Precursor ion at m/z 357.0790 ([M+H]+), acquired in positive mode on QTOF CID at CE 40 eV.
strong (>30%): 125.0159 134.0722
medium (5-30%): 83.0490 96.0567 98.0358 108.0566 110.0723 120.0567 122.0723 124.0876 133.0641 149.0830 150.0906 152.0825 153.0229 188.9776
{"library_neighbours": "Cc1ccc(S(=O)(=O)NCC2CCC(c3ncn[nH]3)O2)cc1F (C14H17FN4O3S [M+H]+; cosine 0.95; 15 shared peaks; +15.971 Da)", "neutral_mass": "356.0710", "formula": "C14H17ClN4O3S", "fragments": "188.9776 C7H6ClO2S+, 134.0722 C7H8N3+, 125.0159 C7H6Cl+", "rdbe": "8", "smiles": "Cc1cccc(Cl)c1S(=O)(=O)NCC1CCC(c2ncn[nH]2)O1"}
